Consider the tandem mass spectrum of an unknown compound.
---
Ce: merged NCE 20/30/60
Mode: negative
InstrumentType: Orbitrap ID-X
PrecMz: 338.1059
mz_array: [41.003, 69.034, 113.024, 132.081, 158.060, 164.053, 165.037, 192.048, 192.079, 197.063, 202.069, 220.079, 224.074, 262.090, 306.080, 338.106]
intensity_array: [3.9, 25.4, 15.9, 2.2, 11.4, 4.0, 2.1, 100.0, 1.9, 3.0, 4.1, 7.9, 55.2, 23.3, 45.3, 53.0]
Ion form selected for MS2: [M-H]-
What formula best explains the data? C16H21NO5S
Connectivity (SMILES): COC(=O)c1c(NC(=O)CCCC(=O)O)sc2c1CCCCC2
